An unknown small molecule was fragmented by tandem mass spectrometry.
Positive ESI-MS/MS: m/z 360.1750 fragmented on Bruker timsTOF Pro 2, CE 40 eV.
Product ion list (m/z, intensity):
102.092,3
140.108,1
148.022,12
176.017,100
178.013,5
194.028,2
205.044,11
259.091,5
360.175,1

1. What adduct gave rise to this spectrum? [M+H]+
2. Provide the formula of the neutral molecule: C19H25N3O2S
3. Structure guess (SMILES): Cc1ccc2snc(C(=O)N3CCC(N4CCCOCC4)CC3)c2c1
4. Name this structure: 5-methyl-3-[4-(1,4-oxazepan-4-yl)piperidine-1-carbonyl]-1,2-benzothiazole
